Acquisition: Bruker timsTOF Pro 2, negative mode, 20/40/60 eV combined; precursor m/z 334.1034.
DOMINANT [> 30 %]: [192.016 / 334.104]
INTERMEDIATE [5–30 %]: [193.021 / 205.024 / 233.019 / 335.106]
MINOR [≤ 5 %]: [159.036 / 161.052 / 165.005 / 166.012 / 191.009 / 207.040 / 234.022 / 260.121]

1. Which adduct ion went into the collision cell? [M-H]-
2. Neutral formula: C16H18FN3O2S
3. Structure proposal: O=C(CSc1ncc(-c2ccc(F)cc2)[nH]1)NCC1CCCO1
4. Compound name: 2-{[5-(4-fluorophenyl)-1H-imidazol-2-yl]sulfanyl}-N-[(oxolan-2-yl)methyl]acetamide
